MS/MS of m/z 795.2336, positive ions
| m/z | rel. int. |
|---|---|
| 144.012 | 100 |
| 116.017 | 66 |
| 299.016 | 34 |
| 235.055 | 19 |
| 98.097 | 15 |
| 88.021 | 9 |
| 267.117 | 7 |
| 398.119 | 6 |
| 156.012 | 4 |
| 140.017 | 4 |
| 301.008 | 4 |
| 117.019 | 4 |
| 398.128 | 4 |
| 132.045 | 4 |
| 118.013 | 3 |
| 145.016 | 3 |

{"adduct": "[2M+H]+", "formula": "C17H23N3O4S2", "fragments": "299.016 C11H11N2O4S2+; 156.012 C6H6NO2S+; 144.012 C5H6NO2S+; 140.017 C6H6NOS+; 132.045 C8H6NO+; 116.017 C4H6NOS+; 98.097 C6H12N+; 88.021 C3H6NS+", "smiles": "c1cc(S(=O)(=O)N2CCCCCC2)ccc1NC(=O)CN1CSCC1=O", "instrument": "Bruker timsTOF Pro 2", "collision_energy": "60 eV", "ccs": "274.2"}
